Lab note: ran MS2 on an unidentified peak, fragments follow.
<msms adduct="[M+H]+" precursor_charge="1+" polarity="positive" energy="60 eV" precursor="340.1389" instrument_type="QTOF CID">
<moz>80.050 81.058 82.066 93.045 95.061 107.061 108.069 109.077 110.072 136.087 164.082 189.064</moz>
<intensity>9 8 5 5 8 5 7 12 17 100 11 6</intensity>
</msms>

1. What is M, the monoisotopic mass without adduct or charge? 339.1307
2. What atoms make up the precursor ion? C15H17F3N5O+
3. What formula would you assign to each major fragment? 164.082 C8H10N3O+; 136.087 C7H10N3+; 109.077 C6H9N2+
4. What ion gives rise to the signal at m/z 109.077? C6H9N2+
5. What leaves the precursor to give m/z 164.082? C7H7F3N2
6. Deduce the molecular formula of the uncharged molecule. C15H16F3N5O
7. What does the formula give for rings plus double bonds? 9
8. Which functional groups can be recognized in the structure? amide, pyrazole, trifluoromethyl
9. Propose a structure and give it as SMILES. Cc1ccc(N(C)C(=O)Cn2nc(C(F)(F)F)c3c2CCC3)nn1
